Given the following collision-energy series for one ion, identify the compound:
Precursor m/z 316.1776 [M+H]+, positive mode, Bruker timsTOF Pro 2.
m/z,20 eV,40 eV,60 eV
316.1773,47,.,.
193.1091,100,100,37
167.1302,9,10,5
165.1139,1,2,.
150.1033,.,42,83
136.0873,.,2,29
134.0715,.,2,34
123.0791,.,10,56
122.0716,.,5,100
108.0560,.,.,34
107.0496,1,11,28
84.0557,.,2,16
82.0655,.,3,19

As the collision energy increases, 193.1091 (C9H13N4O+) gives way to 122.0716 (C6H8N3+) as the dominant ion.
For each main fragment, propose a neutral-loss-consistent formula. 193.1091 C9H13N4O+, 167.1302 C8H15N4+, 150.1033 C8H12N3+, 136.0873 C7H10N3+, 134.0715 C7H8N3+, 122.0716 C6H8N3+, 108.0560 C5H6N3+, 107.0496 C7H7O+. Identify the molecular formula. C16H21N5O2. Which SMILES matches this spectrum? Cn1cnnc1C1CCN(C(=O)NCc2cccc(O)c2)CC1. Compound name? N-[(3-hydroxyphenyl)methyl]-4-(4-methyl-4H-1,2,4-triazol-3-yl)piperidine-1-carboxamide.
